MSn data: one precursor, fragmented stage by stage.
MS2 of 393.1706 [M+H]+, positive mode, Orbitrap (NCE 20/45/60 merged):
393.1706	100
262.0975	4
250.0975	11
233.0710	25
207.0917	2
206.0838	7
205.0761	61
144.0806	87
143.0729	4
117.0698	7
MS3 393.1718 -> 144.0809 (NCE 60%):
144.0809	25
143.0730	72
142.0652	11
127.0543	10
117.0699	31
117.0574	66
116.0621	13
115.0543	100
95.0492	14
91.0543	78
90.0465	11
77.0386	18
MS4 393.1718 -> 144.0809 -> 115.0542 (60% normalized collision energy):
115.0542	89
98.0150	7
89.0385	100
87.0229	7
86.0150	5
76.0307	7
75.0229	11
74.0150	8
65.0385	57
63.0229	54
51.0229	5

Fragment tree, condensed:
C25H21N4O+ -(C15H11N3O)-> C10H10N+ -(CH3N)-> C9H7+
{"formula": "C25H20N4O", "smiles": "O=C(NCCc1c[nH]c2ccccc12)c1cc(-c2cccnc2)nc2ccccc12"}
